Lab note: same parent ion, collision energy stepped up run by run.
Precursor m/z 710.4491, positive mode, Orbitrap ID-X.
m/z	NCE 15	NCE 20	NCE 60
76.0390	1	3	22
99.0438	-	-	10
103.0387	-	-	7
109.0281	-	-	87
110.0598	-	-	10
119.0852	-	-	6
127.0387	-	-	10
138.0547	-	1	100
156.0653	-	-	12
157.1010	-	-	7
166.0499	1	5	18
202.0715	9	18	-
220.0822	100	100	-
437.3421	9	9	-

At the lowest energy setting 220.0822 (C8H14NO6+) is the base peak; at the highest, 138.0547 (C7H8NO2+) is.
- How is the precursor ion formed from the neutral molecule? [M+H]+
- What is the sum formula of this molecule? C38H63NO11
- Biosynthetic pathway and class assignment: Terpenoids; Triterpenoids; Lanostane, Tirucallane and Euphane triterpenoids
- Elucidated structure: CC(O)(CC(=O)NCC(=O)O)CC(=O)OC1C(O)CC2(C)C3=C(CCC2C1(C)C)C1(C)CCC(C(CO)CCC(O)C(C)(C)O)C1(C)C(O)C3
- Best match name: Fasciculic acid C
- Biological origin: Hypholoma fasciculare
